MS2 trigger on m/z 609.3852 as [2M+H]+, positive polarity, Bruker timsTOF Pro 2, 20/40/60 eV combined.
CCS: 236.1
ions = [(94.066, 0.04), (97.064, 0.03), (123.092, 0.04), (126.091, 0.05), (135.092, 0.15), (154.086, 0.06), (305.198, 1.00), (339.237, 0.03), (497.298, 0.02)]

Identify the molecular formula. C16H24N4O2
Which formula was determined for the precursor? C32H49N8O4+
What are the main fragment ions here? 305.198 C16H25N4O2+; 154.086 C8H12NO2+; 135.092 C8H11N2+
Structure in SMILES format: Cn1nc(C2CC2)cc1CNC(=O)C12CNCC1CCOC2
